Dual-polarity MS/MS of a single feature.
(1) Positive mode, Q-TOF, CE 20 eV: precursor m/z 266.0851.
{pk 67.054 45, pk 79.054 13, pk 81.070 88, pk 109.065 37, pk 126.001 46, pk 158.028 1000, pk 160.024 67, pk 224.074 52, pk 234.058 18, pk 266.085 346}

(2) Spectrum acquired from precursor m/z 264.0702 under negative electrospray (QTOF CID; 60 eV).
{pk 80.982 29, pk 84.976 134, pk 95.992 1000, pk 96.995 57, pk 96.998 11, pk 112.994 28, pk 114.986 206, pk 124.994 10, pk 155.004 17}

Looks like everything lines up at 265.0778 from 266.0851 as [M+H]+, 265.0775 from 264.0702 as [M-H]- neutral.
From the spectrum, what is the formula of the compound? C13H15NO3S
Annotate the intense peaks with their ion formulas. from the [M+H]+ precursor, 224.074 C11H14NO2S+; 160.024 C9H6NS+; 158.028 C6H8NO2S+; 126.001 C5H4NOS+; 81.070 C6H9+
Which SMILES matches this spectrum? COC(=O)c1csc(NC(=O)CC2C=CCC2)c1
